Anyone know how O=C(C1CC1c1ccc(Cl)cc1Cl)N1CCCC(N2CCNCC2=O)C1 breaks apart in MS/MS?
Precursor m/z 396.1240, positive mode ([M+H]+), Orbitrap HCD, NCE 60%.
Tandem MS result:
[212.9870,4] | [184.1444,5] | [178.0179,100] | [177.0103,4] | [150.0230,5] | [149.0152,10] | [115.0542,3] | [84.0807,70] | [56.0495,6]
